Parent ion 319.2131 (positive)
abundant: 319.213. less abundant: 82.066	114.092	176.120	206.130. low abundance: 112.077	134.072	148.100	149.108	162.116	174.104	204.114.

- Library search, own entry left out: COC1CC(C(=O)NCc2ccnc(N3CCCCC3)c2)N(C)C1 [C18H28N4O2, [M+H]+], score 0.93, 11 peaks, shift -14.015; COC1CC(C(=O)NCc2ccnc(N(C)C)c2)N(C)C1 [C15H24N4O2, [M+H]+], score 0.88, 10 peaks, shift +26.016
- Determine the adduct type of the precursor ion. [M+H]+
- Which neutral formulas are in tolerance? C17H26N4O2 (+0.8 ppm), C14H27FN4O3 (-2.8 ppm), C10H23FN10O (+5.6 ppm), C14H30N4O2S (-9.8 ppm); 14 CHNOPSFCl formulas within 10 ppm
- Formula: C17H26N4O2
- Which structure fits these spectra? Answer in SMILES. N(Cc1ccnc(N2CCCC2)c1)C(=O)C1CC(OC)CN1C
- Name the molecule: (2S,4S)-4-methoxy-1-methyl-N-{[2-(pyrrolidin-1-yl)pyridin-4-yl]methyl}pyrrolidine-2-carboxamide
- Which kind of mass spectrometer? Bruker timsTOF Pro 2
- Which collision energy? stepped 20/40/60 eV
- CCS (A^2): 179.0
